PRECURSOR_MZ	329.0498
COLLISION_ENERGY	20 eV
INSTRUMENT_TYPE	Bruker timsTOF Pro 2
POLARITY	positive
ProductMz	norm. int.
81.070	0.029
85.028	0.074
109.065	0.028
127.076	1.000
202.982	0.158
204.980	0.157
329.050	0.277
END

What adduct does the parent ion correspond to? [M+H]+
Formula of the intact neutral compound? C13H17BrN2O3
Which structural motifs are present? amide, methoxy, pyridine, aryl bromide
Proposed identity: N-(5-bromo-4-methoxypyridin-2-yl)-3-(oxolan-2-yl)propanamide
Translate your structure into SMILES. COc1cc(NC(=O)CCC2CCCO2)ncc1Br
